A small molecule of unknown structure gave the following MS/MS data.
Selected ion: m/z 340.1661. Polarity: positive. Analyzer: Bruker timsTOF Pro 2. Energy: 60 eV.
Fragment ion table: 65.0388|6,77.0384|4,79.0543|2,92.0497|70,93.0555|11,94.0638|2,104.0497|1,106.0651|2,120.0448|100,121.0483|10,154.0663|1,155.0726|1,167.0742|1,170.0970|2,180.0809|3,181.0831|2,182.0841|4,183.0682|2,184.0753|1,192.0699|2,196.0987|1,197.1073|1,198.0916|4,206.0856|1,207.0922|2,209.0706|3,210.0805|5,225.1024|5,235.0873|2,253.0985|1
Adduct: [M+H]+. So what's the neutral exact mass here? 339.1583. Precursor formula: C19H22N3O3+. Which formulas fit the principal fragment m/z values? 225.1024 C14H13N2O+; 210.0805 C13H10N2O+; 182.0841 C12H10N2+; 120.0448 C7H6NO+; 92.0497 C6H6N+; 77.0384 C6H5+. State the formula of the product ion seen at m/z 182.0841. C12H10N2+. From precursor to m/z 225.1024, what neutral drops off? C5H9NO2. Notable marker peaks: 77.0384 = phenyl. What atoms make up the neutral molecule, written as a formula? C19H21N3O3. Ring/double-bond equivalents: 11. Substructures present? amide, benzene ring, pyridine, morpholine. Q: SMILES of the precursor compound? Cc1ccc(C(=O)N2CCOCC2)cc1NC(=O)c1cnccc1C.
